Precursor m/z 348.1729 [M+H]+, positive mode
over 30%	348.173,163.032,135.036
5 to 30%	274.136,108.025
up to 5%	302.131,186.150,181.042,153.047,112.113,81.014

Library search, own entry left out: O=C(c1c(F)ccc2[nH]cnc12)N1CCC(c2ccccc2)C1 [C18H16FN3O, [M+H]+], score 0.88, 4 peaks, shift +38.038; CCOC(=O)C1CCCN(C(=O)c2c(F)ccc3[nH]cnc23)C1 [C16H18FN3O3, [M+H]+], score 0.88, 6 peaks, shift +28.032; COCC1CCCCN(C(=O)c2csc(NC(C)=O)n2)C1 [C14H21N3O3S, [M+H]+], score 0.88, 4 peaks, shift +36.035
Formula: C18H22FN3O3
Which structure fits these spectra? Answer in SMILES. CCOC(=O)C1(C(C)C)CCN(C(=O)c2cc(F)cc3[nH]cnc23)C1
Which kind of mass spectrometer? Bruker timsTOF Pro 2
CE: 20/40/60 eV combined
CCS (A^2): 181.9
